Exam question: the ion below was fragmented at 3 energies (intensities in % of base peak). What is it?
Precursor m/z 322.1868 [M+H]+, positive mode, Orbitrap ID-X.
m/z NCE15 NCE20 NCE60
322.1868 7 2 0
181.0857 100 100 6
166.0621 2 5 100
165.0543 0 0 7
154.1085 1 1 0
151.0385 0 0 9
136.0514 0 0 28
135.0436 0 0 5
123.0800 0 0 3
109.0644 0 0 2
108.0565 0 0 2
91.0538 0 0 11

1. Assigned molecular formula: C15H23N5O3
2. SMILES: C(CC)Cn1nnnc1NCc1ccc(OC)c(OC)c1OC
